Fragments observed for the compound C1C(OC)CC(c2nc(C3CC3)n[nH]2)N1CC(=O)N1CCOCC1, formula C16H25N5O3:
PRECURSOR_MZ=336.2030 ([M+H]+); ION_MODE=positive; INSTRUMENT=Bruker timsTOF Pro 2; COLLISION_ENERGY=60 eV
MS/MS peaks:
>30%: 80.051 86.061 136.088 160.088
5-30%: 78.035 88.077 95.061 100.077 105.045 110.072 112.077 120.057 122.072 132.056 133.077 162.103 189.114 195.113 221.140
<5%: 84.045
CCS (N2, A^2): 183.9
